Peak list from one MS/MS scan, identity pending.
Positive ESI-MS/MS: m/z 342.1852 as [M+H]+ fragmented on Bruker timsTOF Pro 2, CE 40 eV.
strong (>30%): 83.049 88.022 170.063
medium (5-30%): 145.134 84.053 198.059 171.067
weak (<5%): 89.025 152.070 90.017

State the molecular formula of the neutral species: C16H27N3O3S
Structure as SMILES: CCN(CC(=O)NC(C)C)C(=O)C1CSCN1C(=O)C1CCC1
Which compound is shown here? 2-[1-(3-cyclobutanecarbonyl-1,3-thiazolidin-4-yl)-N-ethylformamido]-N-(propan-2-yl)acetamide
